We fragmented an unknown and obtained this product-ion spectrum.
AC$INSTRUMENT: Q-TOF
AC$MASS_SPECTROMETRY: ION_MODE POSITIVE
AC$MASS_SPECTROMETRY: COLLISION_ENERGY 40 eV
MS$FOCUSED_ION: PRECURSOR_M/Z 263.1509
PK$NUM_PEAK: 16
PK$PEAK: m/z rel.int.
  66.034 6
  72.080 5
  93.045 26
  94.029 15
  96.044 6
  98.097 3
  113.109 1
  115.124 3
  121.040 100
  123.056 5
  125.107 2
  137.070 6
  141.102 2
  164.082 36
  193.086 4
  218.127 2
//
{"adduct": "[M+H]+", "neutral_mass": "262.1430", "precursor_ion": "C13H19N4O2+", "fragments": "164.082 C8H10N3O+, 137.070 C7H9N2O+, 123.056 C6H7N2O+, 121.040 C6H5N2O+, 96.044 C5H6NO+, 94.029 C5H4NO+, 93.045 C5H5N2+, 66.034 C4H4N+", "formula": "C13H18N4O2", "rdbe": "7", "groups": "amide; lactam; piperazine; pyrimidine", "smiles": "CCCC1C(=O)NCCN1C(=O)c1cncnc1C", "name": "4-(4-methylpyrimidine-5-carbonyl)-3-propylpiperazin-2-one"}
